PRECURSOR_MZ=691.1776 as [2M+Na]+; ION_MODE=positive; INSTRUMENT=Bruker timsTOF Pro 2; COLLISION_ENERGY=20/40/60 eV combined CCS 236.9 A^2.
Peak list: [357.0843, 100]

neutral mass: 334.0941
formula: C14H14F4N2O3
